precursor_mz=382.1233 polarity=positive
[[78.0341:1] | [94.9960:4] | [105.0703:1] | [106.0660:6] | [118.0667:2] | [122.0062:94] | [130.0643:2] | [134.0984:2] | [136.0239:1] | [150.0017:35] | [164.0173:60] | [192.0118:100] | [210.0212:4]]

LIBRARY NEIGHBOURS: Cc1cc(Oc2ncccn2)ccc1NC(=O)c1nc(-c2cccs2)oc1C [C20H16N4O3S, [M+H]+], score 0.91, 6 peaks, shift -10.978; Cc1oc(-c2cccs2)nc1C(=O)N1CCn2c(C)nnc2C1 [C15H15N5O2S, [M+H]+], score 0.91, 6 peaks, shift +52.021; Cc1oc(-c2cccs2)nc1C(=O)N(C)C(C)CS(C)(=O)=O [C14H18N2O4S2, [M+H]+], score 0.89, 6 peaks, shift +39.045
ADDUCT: [M+H]+
NEUTRAL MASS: 381.1147
CANDIDATE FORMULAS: C12H23F3NO7P (-1.0 ppm), C20H19N3O3S (+3.4 ppm), C17H23ClF3NOS (+5.1 ppm), C21H20NO4P (+7.9 ppm); 126 CHNOPSFCl formulas within 10 ppm
FORMULA: C20H19N3O3S
SMILES: Cc1oc(-c2cccs2)nc1C(=O)NCC(=O)N1CCCc2ccccc21
INSTRUMENT: Bruker timsTOF Pro 2
COLLISION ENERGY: 60 eV
CCS: 268.3
